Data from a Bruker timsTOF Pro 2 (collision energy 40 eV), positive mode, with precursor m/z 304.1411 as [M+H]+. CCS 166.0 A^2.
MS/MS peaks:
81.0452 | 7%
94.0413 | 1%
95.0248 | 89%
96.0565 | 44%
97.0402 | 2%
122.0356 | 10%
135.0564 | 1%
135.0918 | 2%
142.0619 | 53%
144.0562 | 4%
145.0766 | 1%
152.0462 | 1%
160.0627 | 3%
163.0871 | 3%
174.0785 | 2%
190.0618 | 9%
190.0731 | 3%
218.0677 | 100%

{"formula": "C14H17N5O3", "groups": "carboxylic acid, amide, pyrazole", "smiles": "O=C(O)Cn1ccc(NC(=O)c2ccnn2CC2CCC2)n1"}
